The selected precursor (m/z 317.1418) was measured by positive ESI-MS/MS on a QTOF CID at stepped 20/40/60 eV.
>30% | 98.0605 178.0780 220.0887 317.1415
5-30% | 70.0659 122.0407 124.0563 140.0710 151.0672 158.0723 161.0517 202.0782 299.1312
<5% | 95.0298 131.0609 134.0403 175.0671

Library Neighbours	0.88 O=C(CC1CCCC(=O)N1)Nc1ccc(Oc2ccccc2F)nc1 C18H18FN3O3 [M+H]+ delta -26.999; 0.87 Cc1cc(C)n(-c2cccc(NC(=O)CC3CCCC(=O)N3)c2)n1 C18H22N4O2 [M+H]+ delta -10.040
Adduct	[M+H]+
Formula	C16H17FN4O2
Precursor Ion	C16H18FN4O2+
Groups	amide; lactam; benzene ring; pyrazole; aryl fluoride
Smiles	O=C(CC1CCCC(=O)N1)Nc1cnn(-c2ccccc2F)c1
